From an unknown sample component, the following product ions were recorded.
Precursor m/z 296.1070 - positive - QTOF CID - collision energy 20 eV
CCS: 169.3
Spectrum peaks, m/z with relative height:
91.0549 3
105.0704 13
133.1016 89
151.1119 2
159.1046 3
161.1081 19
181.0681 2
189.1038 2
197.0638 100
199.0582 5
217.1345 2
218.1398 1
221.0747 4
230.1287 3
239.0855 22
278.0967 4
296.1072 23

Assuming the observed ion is [M+H]+, M is 296.1070 - 1.0073 = 295.0997 Da.
34 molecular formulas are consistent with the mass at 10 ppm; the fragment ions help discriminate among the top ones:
C11H11F2N7O +1.4 ppm, 85%
C13H17N3O3S +2.2 ppm, 96%
C6H17F3N5O3P -8.1 ppm, 84%
The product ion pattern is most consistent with C13H17N3O3S (mass error +2.2 ppm, RDBE 7).
My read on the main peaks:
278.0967 C13H16N3O2S+, loss of water (H2O)
197.0638 C10H13O2S+, loss of C3H5N3O
133.1016 C10H13+, loss of C3H5N3O3S
105.0704 C8H9+, loss of C5H9N3O3S
Pieces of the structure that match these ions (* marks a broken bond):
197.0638 *S(=O)(=O)c1ccc(CC)c(CC)c1
133.1016 *c1ccc(CC)c(CC)c1
The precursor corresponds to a C13H17N3O3S species with structure c1cc(CC)c(CC)cc1S(=O)(=O)Nc1nonc1C.
Closely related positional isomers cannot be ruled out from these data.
